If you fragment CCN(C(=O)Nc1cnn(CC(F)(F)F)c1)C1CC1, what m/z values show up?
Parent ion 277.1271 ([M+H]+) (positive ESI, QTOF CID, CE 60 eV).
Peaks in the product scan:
Strong, >30%: 83.0107 / 86.0970 / 110.0219
Medium, 5-30%: 122.0358
Weak, <5%: 109.0283 / 164.0441
